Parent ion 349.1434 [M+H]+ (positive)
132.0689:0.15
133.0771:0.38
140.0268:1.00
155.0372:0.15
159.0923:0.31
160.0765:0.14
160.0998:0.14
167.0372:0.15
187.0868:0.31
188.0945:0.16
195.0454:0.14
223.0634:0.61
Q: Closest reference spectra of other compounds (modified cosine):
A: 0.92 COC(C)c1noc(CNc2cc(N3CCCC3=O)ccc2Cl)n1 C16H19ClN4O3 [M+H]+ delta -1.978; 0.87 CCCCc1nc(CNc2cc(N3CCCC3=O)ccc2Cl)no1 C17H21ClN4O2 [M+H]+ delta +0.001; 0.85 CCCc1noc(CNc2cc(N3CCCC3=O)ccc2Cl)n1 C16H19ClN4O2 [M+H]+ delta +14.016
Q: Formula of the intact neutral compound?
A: C17H21ClN4O2
Q: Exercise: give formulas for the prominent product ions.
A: 223.0634 C11H12ClN2O+; 159.0923 C10H11N2+; 140.0268 C7H7ClN+
Q: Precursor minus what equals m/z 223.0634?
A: C6H10N2O
Q: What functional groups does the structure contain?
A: lactam; aniline nitrogen; benzene ring; aryl chloride
Q: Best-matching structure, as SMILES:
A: CC(C)Cc1noc(CNc2cc(N3CCCC3=O)ccc2Cl)n1
Q: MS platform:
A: Bruker timsTOF Pro 2
Q: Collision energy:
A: 60 eV
Q: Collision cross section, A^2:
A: 255.2
